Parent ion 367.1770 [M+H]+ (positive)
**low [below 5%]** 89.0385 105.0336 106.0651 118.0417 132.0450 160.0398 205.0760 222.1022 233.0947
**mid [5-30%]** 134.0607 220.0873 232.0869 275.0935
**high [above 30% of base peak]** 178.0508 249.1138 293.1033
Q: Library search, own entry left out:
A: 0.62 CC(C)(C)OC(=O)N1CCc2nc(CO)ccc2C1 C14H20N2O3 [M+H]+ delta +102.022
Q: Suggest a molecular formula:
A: C20H22N4O3
Q: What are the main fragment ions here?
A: 293.1033 C16H13N4O2+, 249.1138 C15H13N4+, 178.0508 C9H8NO3+
Q: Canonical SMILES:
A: c1cc(NC(=O)c2ccc(CNC(=O)OC(C)(C)C)cc2)c2[nH]ncc2c1
Q: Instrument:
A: Bruker timsTOF Pro 2
Q: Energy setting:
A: 40 eV
Q: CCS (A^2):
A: 203.3
